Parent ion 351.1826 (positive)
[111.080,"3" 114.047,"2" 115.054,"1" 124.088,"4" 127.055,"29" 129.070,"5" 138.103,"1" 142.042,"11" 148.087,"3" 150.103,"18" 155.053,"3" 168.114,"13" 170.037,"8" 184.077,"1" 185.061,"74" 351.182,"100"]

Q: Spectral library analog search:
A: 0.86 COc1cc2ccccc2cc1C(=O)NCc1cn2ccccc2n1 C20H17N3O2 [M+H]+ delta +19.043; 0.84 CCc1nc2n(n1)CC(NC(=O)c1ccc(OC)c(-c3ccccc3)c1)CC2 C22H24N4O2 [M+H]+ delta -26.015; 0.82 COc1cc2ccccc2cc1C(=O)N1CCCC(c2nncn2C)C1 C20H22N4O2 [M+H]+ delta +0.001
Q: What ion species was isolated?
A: [M+H]+
Q: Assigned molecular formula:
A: C20H22N4O2
Q: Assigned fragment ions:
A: 185.061 C12H9O2+; 150.103 C8H12N3+; 129.070 C10H9+; 127.055 C10H7+; 124.088 C6H10N3+
Q: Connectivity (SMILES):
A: CCc1nnc2n1CC(NC(=O)c1cc3ccccc3cc1OC)CC2
Q: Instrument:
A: Bruker timsTOF Pro 2
Q: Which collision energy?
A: stepped 20/40/60 eV
Q: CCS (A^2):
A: 188.9
